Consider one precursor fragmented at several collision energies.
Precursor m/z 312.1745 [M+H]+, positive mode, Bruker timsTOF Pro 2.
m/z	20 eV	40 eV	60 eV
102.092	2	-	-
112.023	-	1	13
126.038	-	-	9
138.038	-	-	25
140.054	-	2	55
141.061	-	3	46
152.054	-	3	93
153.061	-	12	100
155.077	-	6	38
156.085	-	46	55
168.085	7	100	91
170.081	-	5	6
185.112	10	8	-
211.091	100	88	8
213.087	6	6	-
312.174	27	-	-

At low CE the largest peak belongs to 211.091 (C10H15N2OS+); by high CE, 153.061 (C8H11NS+) is largest.
{"fragments": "211.091 C10H15N2OS+; 168.085 C9H14NS+; 156.085 C8H14NS+; 155.077 C8H13NS+; 153.061 C8H11NS+; 152.054 C8H10NS+; 141.061 C7H11NS+; 140.054 C7H10NS+", "formula": "C15H25N3O2S", "smiles": "CC(C)(C)c1csc(CCNC(=O)NC2CCOCC2)n1"}
